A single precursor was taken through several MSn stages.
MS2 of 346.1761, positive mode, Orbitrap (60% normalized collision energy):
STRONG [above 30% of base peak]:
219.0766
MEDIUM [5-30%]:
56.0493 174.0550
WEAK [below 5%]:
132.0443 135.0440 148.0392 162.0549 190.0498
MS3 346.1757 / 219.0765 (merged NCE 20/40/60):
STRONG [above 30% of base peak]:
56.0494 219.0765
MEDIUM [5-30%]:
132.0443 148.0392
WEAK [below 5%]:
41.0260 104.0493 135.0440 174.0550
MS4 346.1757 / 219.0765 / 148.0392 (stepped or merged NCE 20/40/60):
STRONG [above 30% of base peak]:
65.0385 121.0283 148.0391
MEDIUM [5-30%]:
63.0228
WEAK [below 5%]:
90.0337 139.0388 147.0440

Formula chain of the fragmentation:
C18H24N3O4+, minus C7H13NO gives C11H11N2O3+, minus C3H5NO gives C8H6NO2+
Selected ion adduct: [M+H]+. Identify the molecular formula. C18H23N3O4. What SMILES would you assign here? CC1CCN(C(=O)CN2CCN(c3ccc4c(c3)OCO4)C2=O)CC1.
